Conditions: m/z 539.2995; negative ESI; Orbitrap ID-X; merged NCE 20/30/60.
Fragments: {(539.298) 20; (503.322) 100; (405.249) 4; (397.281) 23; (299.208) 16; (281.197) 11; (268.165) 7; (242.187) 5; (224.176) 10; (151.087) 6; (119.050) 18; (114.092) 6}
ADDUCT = [M+Cl]-
FORMULA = C27H44N4O5
GROUPS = amide, phenol, benzene ring
SMILES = CCCCCC(=O)NC(Cc1ccc(O)cc1)C(=O)NC(C(=O)NCCCCCC(N)=O)C(C)CC
NAME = dihexa
